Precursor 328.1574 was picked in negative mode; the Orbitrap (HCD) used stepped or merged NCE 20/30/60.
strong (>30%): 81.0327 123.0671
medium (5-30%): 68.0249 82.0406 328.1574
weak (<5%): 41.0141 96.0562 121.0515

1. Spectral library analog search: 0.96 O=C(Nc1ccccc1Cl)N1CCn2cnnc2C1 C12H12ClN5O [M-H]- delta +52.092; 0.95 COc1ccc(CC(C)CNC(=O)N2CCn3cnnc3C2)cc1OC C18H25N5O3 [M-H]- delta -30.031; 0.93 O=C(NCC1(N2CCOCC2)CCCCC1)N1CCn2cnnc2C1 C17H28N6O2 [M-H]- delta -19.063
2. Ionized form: [M-H]-
3. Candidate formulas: C9H24FN7O3S (+0.4 ppm), C10H28N5O3PS (-1.1 ppm), C17H20FN5O (-1.6 ppm), C13H29Cl2N3O2 (+3.0 ppm); 17 CHNOPSFCl formulas within 5 ppm
4. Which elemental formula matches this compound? C17H20FN5O
5. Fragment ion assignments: 123.0671 C5H7N4-, 81.0327 C3H3N3-, 68.0249 C2H2N3-
6. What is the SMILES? O=C(NCC1(Cc2ccc(F)cc2)CC1)N1CCn2ncnc2C1
